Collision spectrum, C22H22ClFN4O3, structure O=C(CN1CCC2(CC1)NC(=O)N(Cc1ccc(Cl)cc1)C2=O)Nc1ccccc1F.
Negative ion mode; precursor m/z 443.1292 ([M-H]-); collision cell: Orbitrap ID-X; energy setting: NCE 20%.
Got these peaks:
110.0406;5 = C6H5FN-,304.0846;6 = C15H15ClN3O2-,423.1227;9 = C22H20ClN4O3-,443.1290;100 = C22H21ClFN4O3-
